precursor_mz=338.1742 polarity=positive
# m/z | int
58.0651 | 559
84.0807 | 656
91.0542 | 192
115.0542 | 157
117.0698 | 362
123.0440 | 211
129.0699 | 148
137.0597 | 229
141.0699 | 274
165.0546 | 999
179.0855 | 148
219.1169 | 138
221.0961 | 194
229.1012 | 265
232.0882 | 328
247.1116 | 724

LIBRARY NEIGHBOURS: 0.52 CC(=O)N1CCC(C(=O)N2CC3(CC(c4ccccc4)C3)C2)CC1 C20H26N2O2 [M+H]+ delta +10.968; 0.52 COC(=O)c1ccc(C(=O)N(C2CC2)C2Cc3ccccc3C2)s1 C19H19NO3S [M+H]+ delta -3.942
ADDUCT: [M+H]+
NEUTRAL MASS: 337.1678
FORMULA: C21H23NO3
FRAGMENTS: 247.1116 C18H15O+; 165.0546 C9H9O3+; 84.0807 C5H10N+
DIAGNOSTIC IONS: 91.0542 = benzyl/tropylium; 58.0651 = dimethyliminium
NAME: Olopatadine
SMILES: CN(C)CCC=C1c2ccccc2COc2ccc(CC(=O)O)cc21
INSTRUMENT: Orbitrap ID-X
COLLISION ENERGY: NCE 45
